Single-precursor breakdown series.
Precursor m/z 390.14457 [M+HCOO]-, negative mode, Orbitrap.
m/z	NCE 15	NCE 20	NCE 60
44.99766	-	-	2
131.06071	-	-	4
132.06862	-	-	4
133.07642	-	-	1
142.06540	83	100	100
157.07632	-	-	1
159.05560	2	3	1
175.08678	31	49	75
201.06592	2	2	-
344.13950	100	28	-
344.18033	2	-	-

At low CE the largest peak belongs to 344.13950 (C21H18N3O2-); by high CE, 142.06540 (C10H8N-) is largest.
Q: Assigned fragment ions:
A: 344.13950 C21H18N3O2-; 175.08678 C10H11N2O-; 142.06540 C10H8N-
Q: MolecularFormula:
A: C21H19N3O2
Q: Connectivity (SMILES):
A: CC(=O)N1CCc2cc(NC(=O)Nc3cccc4ccccc34)ccc21
